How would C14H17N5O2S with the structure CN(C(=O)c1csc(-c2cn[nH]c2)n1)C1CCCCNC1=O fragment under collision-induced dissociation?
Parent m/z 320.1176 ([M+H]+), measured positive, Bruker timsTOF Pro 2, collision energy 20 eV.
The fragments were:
mz	relative abundance [%]	Annotation
320.1182	100	C14H18N5O2S+
302.1074	2	C14H16N5OS+
261.0809	25	C12H13N4OS+
209.0497	40	C8H9N4OS+
196.0182	2	C7H6N3O2S+
178.0073	29	C7H4N3OS+
125.1078	5	C7H13N2+
84.0813	52	C5H10N+
Ion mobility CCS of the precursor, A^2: 172.8
